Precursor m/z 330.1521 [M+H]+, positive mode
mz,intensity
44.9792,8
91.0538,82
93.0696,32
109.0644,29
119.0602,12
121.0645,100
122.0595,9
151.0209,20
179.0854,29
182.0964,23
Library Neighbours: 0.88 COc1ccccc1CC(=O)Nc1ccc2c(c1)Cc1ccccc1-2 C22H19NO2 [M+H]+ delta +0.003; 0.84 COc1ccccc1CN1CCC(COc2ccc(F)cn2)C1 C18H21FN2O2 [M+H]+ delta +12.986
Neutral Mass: 329.1449
Candidate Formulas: C19H23NO2S (-0.4 ppm), C17H17F2N5 (-1.1 ppm), C11H27N3O4S2 (+1.6 ppm), C13H29Cl2N3S (-3.3 ppm), C14H18F3N5O (-4.6 ppm); 21 CHNOPSFCl formulas within 5 ppm
Formula: C19H23NO2S
Fragments: 121.0645 C8H9O+, 93.0696 C7H9+, 91.0538 C7H7+
Rdbe: 9
Instrument: Orbitrap ID-X
Collision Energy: NCE 60
